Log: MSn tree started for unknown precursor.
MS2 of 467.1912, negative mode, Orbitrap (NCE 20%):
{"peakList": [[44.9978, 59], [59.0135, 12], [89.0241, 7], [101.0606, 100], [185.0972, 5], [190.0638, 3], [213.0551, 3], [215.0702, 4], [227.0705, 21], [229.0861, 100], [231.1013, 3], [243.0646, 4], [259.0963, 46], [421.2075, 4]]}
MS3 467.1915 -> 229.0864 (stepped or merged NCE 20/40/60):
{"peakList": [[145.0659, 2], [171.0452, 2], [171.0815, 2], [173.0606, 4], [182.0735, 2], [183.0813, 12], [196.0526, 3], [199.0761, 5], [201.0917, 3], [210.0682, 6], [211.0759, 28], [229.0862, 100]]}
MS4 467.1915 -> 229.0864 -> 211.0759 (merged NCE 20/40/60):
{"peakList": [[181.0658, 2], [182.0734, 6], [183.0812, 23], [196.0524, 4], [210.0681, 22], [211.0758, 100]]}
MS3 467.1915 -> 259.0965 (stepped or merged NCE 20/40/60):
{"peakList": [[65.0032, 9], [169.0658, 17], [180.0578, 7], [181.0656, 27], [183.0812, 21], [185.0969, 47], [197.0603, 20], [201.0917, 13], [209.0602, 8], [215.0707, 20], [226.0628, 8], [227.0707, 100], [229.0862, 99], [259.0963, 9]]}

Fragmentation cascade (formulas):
C23H31O10- -(C9H18O7)-> C14H13O3- -(H2O)-> C14H11O2-
C23H31O10- -(C8H16O6)-> C15H15O4-
Q: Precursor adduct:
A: [M+HCOO]-
Q: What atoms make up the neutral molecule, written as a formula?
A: C22H30O8
Q: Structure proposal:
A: C=C1C(=O)OC2C=C(CO)CCC=C(CO)C(OC(C)=O)C(OC(=O)C(C)CC)C12
Q: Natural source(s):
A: Acanthospermum hispidum
